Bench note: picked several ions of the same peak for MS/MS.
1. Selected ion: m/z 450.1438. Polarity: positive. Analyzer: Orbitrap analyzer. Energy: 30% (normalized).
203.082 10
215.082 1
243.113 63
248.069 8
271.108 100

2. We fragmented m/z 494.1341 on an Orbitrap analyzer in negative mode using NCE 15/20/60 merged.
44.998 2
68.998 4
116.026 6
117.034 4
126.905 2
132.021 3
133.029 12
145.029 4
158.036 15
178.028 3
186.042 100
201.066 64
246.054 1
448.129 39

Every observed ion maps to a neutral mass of 449.1365 from 450.1438 as [M+H]+; 449.1359 from 494.1341 as [M+HCOO]-.
{"formula": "C22H19F4N3O3", "fragments": "from the [M+H]+ precursor, 271.108 C15H15N2O3+, 248.069 C11H10F4NO+, 243.113 C14H15N2O2+, 203.082 C11H11N2O2+", "smiles": "COc1ccc(-c2ccc(=O)n(CCCC(=O)Nc3ccc(F)c(C(F)(F)F)c3)n2)cc1"}
